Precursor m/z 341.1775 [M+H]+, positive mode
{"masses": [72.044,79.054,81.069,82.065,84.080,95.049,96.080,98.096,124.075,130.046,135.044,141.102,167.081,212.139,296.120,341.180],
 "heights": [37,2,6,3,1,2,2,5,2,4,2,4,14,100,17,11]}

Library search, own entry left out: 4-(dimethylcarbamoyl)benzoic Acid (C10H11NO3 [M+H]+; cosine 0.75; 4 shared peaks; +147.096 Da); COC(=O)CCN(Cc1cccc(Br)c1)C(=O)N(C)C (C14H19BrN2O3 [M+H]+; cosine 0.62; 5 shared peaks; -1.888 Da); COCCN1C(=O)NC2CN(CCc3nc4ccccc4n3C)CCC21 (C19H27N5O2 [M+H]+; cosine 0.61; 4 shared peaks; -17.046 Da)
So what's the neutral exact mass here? 340.1711
Assigned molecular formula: C16H22F2N4O2
What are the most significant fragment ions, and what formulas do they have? 296.120 C14H16F2N3O2+; 212.139 C10H18N3O2+; 167.081 C8H11N2O2+; 81.069 C6H9+; 72.044 C3H6NO+
Output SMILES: CN(C)C(=O)N1CCC(CNC(=O)Nc2c(F)cccc2F)CC1
Instrument: Orbitrap ID-X
CE: merged NCE 15/20/60
